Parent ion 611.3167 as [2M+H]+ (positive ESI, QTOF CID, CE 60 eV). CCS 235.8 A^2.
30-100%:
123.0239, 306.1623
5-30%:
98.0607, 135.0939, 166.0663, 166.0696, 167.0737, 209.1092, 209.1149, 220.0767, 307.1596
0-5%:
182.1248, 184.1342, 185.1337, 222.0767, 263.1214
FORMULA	C16H20FN3O2
PRECURSOR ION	C32H41F2N6O4+
FRAGMENTS	166.0663 C9H9FNO+, 123.0239 C7H4FO+, 98.0607 C5H8NO+
NAME	5-{[4-(3-fluorobenzoyl)piperazin-1-yl]methyl}pyrrolidin-2-one
SMILES	O=C1CCC(CN2CCN(C(=O)c3cccc(F)c3)CC2)N1
